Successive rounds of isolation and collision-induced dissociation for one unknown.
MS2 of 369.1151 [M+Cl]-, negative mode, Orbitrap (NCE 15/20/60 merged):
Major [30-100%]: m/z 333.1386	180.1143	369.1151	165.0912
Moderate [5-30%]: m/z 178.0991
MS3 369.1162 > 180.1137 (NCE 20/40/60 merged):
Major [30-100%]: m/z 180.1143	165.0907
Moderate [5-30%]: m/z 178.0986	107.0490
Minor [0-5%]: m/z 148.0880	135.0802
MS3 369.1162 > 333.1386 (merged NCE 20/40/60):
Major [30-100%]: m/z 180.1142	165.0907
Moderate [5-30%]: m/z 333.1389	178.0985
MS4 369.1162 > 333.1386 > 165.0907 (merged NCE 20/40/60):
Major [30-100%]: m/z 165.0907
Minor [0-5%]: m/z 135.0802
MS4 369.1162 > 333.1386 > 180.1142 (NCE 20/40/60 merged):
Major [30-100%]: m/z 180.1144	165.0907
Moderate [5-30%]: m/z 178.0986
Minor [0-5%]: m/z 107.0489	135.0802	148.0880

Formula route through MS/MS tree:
C16H22ClN4O2S- -(C7H8ClNOS)-> C9H14N3O-
C16H22ClN4O2S- -(ClH)-> C16H21N4O2S- -(C8H10NOS)-> C8H11N3O-
C16H22ClN4O2S- -(ClH)-> C16H21N4O2S- -(C7H7NOS)-> C9H14N3O-
formula: C16H22N4O2S
smiles: n1c(C2CCCOC2)cc(NC(=O)NC(C)c2cccs2)n1C
